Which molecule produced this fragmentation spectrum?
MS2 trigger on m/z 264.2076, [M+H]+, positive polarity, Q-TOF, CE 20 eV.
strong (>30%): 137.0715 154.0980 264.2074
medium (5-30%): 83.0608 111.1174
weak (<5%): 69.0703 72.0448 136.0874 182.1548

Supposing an [M+H]+ ion, M works out to 264.2076 - 1.0073 = 263.2003 Da.
Accurate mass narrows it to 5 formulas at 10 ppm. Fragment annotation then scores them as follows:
C15H25N3O +2.1 ppm, 100%
C12H26FN3O2 -2.2 ppm, 7%
C13H30NO2P -4.2 ppm, 7%
C14H30ClNO -4.8 ppm, 0%
C8H22FN9 +8.0 ppm, 17%
Peak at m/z 182.1548: consistent with C11H20NO+ from C15H25N3O, impossible for C8H22FN9.
Looks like C15H25N3O is the answer: fragments fit, +2.1 ppm, RDBE 5.
Fragment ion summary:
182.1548 C11H20NO+, loss of C4H6N2
154.0980 C7H12N3O+, loss of C8H14
137.0715 C7H9N2O+, loss of C8H17N
111.1174 C8H15+, loss of C7H11N3O
83.0608 C4H7N2+, loss of C11H19NO
72.0448 C3H6NO+, loss of C12H20N2
Observed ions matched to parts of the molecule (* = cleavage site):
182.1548 *CCC(=O)NC1(C)CCCCCC1
154.0980 *NC(=O)CCn1cc(C)cn1
137.0715 *C(=O)CCn1cc(C)cn1
111.1174 *C1(C)CCCCCC1
The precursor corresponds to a C15H25N3O species with structure c1c(C)cnn1CCC(=O)NC1(C)CCCCCC1.
